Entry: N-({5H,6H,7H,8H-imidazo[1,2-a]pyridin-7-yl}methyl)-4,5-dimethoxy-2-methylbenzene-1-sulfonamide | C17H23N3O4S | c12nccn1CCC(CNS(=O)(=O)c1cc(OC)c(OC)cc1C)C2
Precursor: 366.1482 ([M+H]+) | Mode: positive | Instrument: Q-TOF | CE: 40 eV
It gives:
[83.0607 3] <C4H7N2+>
[121.0764 28] <C7H9N2+>
[135.0920 4] <C8H11N2+>
[136.0522 18]
[151.0756 100] <C9H11O2+>
[152.1185 7] <C8H14N3+>
[167.0707 23]
[350.1180 13] <C16H20N3O4S+>
[366.1496 38] <C17H24N3O4S+>
CCS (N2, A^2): 185.3
